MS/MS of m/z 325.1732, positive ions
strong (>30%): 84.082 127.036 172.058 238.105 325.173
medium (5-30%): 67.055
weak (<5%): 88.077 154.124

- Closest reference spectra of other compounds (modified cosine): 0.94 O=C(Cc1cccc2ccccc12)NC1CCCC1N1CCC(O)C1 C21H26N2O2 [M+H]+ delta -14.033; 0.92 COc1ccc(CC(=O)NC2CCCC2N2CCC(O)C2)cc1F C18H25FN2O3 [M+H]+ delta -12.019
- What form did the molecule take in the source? [M+H]+
- Formulas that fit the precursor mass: C12H28N4O2S2 (+1.7 ppm), C17H22F2N2O2 (+3.1 ppm), C22H25Cl (+4.5 ppm); 31 CHNOPSFCl formulas within 10 ppm
- Elemental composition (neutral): C17H22F2N2O2
- Annotate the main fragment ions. 238.105 C13H14F2NO+; 172.058 C8H8F2NO+; 127.036 C7H5F2+; 84.082 C5H10N+; 67.055 C5H7+
- What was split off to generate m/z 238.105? C4H9NO
- Proposed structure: O=C(Cc1ccc(F)c(F)c1)NC1CCCC1N1CCC(O)C1
- Instrument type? Bruker timsTOF Pro 2
- CE: 20/40/60 eV combined
- Collision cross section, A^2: 177.1
